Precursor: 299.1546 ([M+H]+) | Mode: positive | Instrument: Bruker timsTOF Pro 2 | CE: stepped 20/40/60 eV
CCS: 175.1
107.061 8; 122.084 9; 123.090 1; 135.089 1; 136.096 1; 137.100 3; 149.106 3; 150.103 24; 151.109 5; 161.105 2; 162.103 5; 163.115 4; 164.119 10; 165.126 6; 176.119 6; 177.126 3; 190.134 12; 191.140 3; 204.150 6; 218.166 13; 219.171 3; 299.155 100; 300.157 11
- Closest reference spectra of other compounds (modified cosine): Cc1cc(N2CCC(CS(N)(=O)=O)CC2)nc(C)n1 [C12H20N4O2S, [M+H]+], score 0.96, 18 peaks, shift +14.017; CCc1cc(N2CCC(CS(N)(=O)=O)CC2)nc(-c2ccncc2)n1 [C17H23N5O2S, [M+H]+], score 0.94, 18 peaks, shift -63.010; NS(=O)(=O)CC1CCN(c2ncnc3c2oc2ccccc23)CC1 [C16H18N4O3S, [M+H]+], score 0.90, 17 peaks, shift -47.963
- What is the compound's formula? C13H22N4O2S
- Peak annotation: 218.166 C13H20N3+, 190.134 C11H16N3+, 150.103 C8H12N3+
- Substructures: sulfonamide, piperidine, pyrimidine
- Write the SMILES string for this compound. CCc1cc(N2CCC(CS(N)(=O)=O)CC2)nc(C)n1
